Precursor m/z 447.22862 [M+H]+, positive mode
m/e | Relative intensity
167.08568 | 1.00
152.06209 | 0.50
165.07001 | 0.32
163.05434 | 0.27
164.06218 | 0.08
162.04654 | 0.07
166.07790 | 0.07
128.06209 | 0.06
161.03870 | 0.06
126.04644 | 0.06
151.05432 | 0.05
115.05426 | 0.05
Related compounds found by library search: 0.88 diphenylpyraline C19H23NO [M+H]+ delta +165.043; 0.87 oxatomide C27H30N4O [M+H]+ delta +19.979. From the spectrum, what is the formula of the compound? C27H30N2O4. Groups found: ester, amide, lactam, benzene ring. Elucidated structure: CCOC(=O)C12CCCC=C1N(Cc1ccc(-c3ccccc3)cc1)C(=O)C2CC(=O)NC. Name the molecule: Fumarate hydratase-IN-1. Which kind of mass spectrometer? Orbitrap ID-X, MSn scans merged into one pseudo-MS2. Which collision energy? stepped or merged NCE 20/30/40/60.
